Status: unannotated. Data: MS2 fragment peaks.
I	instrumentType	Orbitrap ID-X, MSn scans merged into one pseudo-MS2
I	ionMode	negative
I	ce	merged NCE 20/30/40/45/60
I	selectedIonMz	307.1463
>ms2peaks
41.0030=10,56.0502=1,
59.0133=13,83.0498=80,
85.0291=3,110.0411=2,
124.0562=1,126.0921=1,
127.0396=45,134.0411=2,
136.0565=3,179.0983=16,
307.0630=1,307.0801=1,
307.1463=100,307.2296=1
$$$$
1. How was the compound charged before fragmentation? [M-H]-
2. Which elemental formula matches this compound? C16H21FN2O3
3. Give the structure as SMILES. CC(CC(=O)O)CC(=O)N1CCN(c2ccc(F)cc2)CC1
